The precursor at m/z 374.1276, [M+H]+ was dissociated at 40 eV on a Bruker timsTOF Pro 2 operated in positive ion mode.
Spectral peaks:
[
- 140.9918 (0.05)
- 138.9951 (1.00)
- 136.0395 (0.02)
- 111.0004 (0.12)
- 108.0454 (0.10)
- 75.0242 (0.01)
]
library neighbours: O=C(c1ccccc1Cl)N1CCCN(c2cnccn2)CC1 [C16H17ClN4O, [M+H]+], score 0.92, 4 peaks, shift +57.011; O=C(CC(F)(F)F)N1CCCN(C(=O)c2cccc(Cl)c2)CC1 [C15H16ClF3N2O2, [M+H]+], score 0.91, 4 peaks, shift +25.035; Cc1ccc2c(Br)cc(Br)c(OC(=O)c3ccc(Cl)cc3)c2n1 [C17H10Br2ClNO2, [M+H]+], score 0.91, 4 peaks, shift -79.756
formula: C19H20ClN3O3
fragments: 138.9951 C7H4ClO+, 111.0004 C6H4Cl+, 108.0454 C6H6NO+
smiles: Cc1cc(O)nc(C(=O)N2CCCN(C(=O)c3ccc(Cl)cc3)CC2)c1
